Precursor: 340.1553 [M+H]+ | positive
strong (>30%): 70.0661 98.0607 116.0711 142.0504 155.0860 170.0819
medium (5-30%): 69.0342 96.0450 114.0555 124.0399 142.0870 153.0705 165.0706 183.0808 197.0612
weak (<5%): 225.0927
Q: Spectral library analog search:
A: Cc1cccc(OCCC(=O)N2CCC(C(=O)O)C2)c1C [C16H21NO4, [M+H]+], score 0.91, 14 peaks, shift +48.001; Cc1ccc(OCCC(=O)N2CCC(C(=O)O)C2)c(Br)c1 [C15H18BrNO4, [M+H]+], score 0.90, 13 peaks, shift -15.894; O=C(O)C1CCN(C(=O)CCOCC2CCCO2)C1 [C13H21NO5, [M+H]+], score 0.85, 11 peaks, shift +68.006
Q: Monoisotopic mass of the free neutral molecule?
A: 339.1471
Q: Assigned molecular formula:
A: C20H21NO4
Q: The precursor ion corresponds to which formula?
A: C20H22NO4+
Q: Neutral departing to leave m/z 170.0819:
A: C12H10O
Q: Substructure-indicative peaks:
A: 70.0661 = pyrrolinium (proline/pyrrolidine immonium)
Q: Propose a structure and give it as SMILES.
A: O=C(O)C1CCN(C(=O)CCOc2ccccc2-c2ccccc2)C1
Q: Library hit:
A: 1-(3-{[1,1'-biphenyl]-2-yloxy}propanoyl)pyrrolidine-3-carboxylic acid
Q: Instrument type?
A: Bruker timsTOF Pro 2
Q: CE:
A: 40 eV
Q: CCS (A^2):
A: 180.7
